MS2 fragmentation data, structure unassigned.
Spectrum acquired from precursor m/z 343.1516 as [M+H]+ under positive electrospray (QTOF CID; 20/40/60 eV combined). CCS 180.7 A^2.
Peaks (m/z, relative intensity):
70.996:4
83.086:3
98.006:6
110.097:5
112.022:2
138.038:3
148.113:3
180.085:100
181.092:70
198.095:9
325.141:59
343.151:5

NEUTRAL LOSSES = H2O (water) to 325.141
FORMULA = C16H26N2O2S2
SMILES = CC(C)CNC(=O)CS(=O)Cc1csc(C2CCCCC2)n1
